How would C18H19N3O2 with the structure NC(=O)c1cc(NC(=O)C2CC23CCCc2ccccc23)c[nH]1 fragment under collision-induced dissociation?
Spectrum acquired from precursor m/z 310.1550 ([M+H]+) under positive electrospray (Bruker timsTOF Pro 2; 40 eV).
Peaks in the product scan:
83.0612, 16
109.0402, 6
117.0705, 5
126.0665, 5
128.0624, 6
129.0702, 17
141.0705, 7
143.0859, 4
144.0575, 6
152.0625, 6
157.0654, 100
157.1019, 8
165.0703, 4
167.0861, 35
185.0967, 40
293.1289, 6
